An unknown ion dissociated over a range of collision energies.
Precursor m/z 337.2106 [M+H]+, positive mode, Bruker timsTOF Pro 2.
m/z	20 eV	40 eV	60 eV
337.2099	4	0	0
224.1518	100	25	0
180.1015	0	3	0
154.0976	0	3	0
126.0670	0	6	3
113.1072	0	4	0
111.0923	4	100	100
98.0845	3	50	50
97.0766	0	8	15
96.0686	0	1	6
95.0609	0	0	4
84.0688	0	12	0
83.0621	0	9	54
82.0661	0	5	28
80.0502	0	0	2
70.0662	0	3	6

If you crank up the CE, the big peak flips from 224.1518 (C10H18N5O+) to 111.0923 (C6H11N2+).
Question: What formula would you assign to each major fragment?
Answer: 224.1518 C10H18N5O+; 111.0923 C6H11N2+; 98.0845 C5H10N2+; 97.0766 C5H9N2+; 84.0688 C4H8N2+; 83.0621 C4H7N2+; 82.0661 C5H8N+
Question: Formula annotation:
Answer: C14H24N8O2
Question: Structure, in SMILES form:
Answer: CN(C)c1noc(CN2CCN(Cc3nc(N(C)C)no3)CC2)n1
